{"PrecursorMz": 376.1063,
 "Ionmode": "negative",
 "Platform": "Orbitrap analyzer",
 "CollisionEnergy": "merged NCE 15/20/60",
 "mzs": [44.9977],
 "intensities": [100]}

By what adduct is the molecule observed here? [M+HCOO]-. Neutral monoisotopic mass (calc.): 331.1081. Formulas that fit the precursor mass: C15H14FN5O3 (+0.1 ppm), C11H19F2NO8 (+0.7 ppm), C13H16F3N5S (+0.7 ppm), C9H20Cl2FN7O (-2.9 ppm), C12H20F3NO4S (+4.8 ppm); 29 CHNOPSFCl formulas within 5 ppm. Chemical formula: C15H14FN5O3. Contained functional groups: imide, alcohol, urea, benzene ring, pyrrolidine, aryl fluoride. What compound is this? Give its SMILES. c1cc(-n2nnc(N3C(=O)C4CC(O)CN4C3=O)c2C)ccc1F.
